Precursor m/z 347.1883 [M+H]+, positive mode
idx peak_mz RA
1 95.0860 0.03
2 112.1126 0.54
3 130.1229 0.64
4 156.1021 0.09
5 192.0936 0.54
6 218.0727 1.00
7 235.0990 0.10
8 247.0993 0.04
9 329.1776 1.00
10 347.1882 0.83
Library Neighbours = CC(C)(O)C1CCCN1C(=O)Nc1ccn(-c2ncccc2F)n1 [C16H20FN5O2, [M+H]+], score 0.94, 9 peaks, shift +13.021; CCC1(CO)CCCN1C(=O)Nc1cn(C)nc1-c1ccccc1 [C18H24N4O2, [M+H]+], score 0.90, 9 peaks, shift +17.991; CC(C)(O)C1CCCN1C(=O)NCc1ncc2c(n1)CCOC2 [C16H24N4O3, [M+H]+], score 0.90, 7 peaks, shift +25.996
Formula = C18H23FN4O2
Fragments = 329.1776 C18H22FN4O+, 218.0727 C11H9FN3O+, 192.0936 C10H11FN3+, 130.1229 C7H16NO+, 112.1126 C7H14N+
Neutral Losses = H2O (water) to 329.1776
Smiles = Cc1cc(NC(=O)N2CCCC2C(C)(C)O)nn1-c1cccc(F)c1
Name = N-[1-(3-fluorophenyl)-5-methyl-1H-pyrazol-3-yl]-2-(2-hydroxypropan-2-yl)pyrrolidine-1-carboxamide
Instrument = Bruker timsTOF Pro 2
Collision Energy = 20 eV
Ccs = 186.8
